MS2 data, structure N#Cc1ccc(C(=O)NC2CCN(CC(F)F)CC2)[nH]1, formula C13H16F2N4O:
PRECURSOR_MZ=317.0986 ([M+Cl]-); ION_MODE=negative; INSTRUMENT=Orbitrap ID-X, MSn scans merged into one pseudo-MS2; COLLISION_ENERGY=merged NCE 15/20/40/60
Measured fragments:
40.019 | 3 "C2H2N-"
50.003 | 17 "C3N-"
64.019 | 6 "C4H2N-"
91.030 | 100 "C5H3N2-"
281.122 | 97 "C13H15F2N4O-"
